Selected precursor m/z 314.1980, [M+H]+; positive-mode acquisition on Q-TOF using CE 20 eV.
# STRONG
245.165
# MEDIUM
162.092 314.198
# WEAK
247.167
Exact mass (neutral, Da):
313.1903
Possible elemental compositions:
C17H23N5O (+1.5 ppm), C16H28ClN3O (-4.4 ppm), C10H28N5O4P (+9.0 ppm); 17 CHNOPSFCl formulas within 10 ppm
Suggest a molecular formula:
C17H23N5O
Note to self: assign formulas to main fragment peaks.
245.165 C15H21N2O+, 162.092 C10H12NO+
Suggested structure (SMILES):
CN(C)Cc1ccc(C(=O)N2CCCC2Cn2ccnn2)cc1
